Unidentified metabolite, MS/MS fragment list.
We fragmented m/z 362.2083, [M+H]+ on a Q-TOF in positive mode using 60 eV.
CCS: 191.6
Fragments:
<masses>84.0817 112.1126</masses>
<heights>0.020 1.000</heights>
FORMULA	C19H27N3O4
SMILES	CC(C)(C(=O)O)C(=O)Nc1cccc(NC(=O)CN2CCCCCC2)c1
NAME	2-({3-[2-(azepan-1-yl)acetamido]phenyl}carbamoyl)-2,2-dimethylacetic acid
